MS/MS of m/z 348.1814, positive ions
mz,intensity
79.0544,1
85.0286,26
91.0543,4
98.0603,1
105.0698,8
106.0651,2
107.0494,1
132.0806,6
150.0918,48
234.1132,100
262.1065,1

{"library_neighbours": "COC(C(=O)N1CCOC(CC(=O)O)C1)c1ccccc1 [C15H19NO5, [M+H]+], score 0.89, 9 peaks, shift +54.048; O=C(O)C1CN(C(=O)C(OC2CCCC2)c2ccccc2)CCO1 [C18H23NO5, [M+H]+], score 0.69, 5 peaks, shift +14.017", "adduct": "[M+H]+", "neutral_mass": "347.1733", "formula": "C19H25NO5", "fragments": "234.1132 C13H16NO3+; 150.0918 C9H12NO+; 132.0806 C9H10N+; 105.0698 C8H9+; 91.0543 C7H7+; 85.0286 C4H5O2+", "smiles": "O=C(O)CC1CN(C(=O)C(OC2CCCC2)c2ccccc2)CCO1", "instrument": "Bruker timsTOF Pro 2", "collision_energy": "40 eV", "ccs": "181.2"}
